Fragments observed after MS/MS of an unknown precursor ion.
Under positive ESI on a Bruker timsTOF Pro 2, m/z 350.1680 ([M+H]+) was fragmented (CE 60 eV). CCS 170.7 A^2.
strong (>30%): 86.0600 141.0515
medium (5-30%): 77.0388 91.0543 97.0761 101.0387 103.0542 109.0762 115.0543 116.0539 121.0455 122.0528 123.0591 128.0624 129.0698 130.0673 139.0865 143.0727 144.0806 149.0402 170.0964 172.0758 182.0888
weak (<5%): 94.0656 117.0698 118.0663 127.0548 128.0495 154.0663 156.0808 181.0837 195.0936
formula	C18H21F2N3O2
groups	amide, benzene ring, morpholine, pyrazole
smiles	Cc1n[nH]c(C)c1C1COCCN1C(=O)Cc1cccc(C(F)F)c1
